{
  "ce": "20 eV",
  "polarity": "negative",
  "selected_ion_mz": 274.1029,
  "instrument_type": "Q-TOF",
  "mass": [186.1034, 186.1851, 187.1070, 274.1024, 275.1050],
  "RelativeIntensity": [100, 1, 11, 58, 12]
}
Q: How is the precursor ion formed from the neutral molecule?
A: [M-H]-
Q: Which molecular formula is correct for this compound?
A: C14H17N3OS
Q: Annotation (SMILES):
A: CSCC(=O)Nc1cc(C)nn1-c1ccc(C)cc1
